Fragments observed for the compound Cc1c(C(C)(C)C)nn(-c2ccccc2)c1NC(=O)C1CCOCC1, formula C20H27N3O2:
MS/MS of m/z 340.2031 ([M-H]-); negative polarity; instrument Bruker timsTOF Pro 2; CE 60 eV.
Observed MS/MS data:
Intense (30-100%): 324.171, 212.120. Moderate (5-30%): 92.050, 228.152, 200.120. Faint (0-5%): 276.150, 238.099, 274.136, 290.168, 306.160, 117.045, 141.044, 111.045.
CCS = 201.2
